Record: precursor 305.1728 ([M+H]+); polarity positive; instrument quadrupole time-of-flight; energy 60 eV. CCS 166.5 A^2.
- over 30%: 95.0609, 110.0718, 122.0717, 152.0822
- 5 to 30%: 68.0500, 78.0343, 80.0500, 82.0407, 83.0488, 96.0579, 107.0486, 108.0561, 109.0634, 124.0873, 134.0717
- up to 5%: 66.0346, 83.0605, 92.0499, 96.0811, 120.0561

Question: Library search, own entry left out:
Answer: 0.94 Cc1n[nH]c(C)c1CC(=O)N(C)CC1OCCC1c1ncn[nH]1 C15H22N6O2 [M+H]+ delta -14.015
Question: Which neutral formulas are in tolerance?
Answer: C14H20N6O2 (+2.5 ppm), C12H25N4O3P (-3.0 ppm), C14H28N2OS2 (+4.0 ppm); 23 CHNOPSFCl formulas within 10 ppm
Question: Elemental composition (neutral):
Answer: C14H20N6O2
Question: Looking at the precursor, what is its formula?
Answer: C14H21N6O2+
Question: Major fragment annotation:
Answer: 152.0822 C7H10N3O+; 124.0873 C6H10N3+; 122.0717 C6H8N3+; 110.0718 C5H8N3+; 108.0561 C5H6N3+; 95.0609 C5H7N2+; 83.0488 C5H7O+; 82.0407 C3H4N3+
Question: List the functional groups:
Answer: amide, pyrazole
Question: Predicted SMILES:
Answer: Cc1ccnn1CC(=O)N(C)CC1OCCC1c1ncn[nH]1
